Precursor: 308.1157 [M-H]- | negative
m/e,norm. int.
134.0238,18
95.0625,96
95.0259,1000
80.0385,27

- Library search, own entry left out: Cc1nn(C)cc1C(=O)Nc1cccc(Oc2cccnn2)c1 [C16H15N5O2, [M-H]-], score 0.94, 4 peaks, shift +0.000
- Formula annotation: C16H15N5O2
- Which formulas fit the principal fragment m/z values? 95.0625 C5H7N2-, 95.0259 C4H3N2O-
- Which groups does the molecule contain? amide, benzene ring, pyrazole
- 2D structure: Cc1c(C(=O)Nc2cccc(Oc3cnccn3)c2)cnn1C
- So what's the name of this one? 1,5-dimethyl-N-[3-(pyrazin-2-yloxy)phenyl]-1H-pyrazole-4-carboxamide
- Instrument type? Bruker timsTOF Pro 2
- CE: 60 eV
- Collision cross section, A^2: 180.8
